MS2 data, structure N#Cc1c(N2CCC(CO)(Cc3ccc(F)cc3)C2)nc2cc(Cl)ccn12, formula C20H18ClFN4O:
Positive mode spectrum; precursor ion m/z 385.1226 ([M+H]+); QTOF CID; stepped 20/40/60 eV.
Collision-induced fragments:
385.124 (100, C20H19ClFN4O+), 367.113 (7, C20H17ClFN4+), 355.113 (4, C19H17ClFN4+), 259.073 (5, C13H12ClN4+), 258.067 (8), 257.059 (11, C13H10ClN4+), 243.044 (7), 242.045 (4), 219.044 (5), 205.028 (33), 203.015 (4), 178.017 (6, C8H5ClN3+), 177.009 (5), 111.996 (4), 109.045 (63, C7H6F+), 83.030 (5)
CCS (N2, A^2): 184.9
